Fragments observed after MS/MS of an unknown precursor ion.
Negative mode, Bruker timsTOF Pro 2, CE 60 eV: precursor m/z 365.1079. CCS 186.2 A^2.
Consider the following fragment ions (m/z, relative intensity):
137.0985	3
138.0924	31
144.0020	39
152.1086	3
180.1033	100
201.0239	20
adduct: [M-H]-
formula: C18H20ClFN2O3
groups: amide, imide, benzene ring, aryl fluoride, aryl chloride
smiles: O=C(CN1C(=O)CC2(CCCCC2)CC1=O)Nc1ccc(F)c(Cl)c1
